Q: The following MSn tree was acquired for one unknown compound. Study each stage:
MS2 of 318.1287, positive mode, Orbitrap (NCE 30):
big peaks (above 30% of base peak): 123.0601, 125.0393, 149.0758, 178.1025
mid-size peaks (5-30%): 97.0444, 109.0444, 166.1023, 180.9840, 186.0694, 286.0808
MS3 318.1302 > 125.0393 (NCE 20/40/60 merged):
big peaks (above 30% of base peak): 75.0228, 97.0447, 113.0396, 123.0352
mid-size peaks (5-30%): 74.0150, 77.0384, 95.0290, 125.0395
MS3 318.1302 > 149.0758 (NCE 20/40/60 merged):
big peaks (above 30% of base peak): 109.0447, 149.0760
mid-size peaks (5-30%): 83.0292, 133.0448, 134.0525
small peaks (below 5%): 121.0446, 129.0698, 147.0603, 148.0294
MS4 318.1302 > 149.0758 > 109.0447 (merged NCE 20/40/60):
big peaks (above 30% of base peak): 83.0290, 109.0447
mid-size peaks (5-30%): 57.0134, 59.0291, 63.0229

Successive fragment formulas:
C18H18F2NO2+ -(C11H12FNO)-> C7H6FO+
C18H18F2NO2+ -(C8H8FNO2)-> C10H10F+ -(C3H4)-> C7H6F+
What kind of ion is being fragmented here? [M+H]+
Formula: C18H17F2NO2
SMILES: c1(OCC(=O)NCC2(c3ccc(F)cc3)CC2)ccc(F)cc1
